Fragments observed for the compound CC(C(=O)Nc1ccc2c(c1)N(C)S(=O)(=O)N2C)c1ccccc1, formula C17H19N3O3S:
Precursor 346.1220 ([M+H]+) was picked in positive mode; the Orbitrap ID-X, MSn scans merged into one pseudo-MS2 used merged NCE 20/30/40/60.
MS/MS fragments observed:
above 30% of base peak | 68.0494 105.0696 [C8H9+] 107.0602 121.0758 [C7H9N2+] 122.0837 [C7H10N2+] 134.0711 135.0789 150.1024 [C8H12N3+] 214.0644 [C8H12N3O2S+] 266.1287 [C16H16N3O+] 282.1601 [C17H20N3O+] 346.1215 [C17H20N3O3S+]
